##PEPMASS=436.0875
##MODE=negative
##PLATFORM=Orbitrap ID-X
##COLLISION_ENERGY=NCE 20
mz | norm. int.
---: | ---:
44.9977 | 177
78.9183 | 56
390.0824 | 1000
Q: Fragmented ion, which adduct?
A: [M+HCOO]-
Q: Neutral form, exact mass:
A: 391.0895
Q: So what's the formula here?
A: C18H22BrN3O2
Q: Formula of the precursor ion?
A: C19H23BrN3O4-
Q: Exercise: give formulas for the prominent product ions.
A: 390.0824 C18H21BrN3O2-; 78.9183 Br-
Q: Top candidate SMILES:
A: O=C(CCc1cccc(Br)c1)NC1CC(Cn2ccnc2)CC1O
